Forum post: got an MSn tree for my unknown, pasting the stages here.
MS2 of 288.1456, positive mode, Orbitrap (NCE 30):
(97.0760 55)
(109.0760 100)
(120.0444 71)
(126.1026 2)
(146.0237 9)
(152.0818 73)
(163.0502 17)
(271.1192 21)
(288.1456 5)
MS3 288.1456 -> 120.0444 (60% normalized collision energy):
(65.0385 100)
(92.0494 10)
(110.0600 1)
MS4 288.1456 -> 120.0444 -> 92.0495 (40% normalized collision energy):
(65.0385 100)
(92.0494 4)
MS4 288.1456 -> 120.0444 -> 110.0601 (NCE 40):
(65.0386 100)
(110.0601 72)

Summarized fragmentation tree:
C14H18N5O2+ -(C7H12N4O)-> C7H6NO+ -(CO)-> C6H6N+
Adduct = [M+H]+
Formula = C14H17N5O2
Smiles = Cc1cc(CNC(=O)Nc2ccc(C(N)=O)cc2)n(C)n1
